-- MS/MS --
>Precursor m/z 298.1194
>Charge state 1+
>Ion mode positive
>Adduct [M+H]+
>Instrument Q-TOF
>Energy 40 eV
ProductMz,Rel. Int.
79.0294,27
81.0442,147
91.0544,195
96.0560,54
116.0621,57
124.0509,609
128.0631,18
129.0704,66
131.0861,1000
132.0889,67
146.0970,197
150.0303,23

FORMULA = C16H15N3O3
SMILES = O=C(O)c1nccnc1C(=O)NC1CCCc2ccccc21
